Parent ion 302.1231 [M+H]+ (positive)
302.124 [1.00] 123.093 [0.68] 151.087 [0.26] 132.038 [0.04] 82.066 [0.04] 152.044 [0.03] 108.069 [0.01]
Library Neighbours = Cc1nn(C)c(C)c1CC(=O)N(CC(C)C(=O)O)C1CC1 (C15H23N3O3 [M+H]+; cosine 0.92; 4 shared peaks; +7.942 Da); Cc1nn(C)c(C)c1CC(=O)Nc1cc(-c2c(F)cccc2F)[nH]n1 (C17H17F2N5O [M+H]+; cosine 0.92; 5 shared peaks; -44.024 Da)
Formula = C12H14F3N5O
Precursor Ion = C12H15F3N5O+
Fragments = 152.044 C4H5F3N3+; 151.087 C8H11N2O+
Name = N-[3-(trifluoromethyl)-1H-pyrazol-5-yl]-2-(1,3,5-trimethyl-1H-pyrazol-4-yl)acetamide
Smiles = Cc1nn(C)c(C)c1CC(=O)Nc1cc(C(F)(F)F)n[nH]1
Instrument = Bruker timsTOF Pro 2
Collision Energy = stepped 20/40/60 eV
Ccs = 172.6
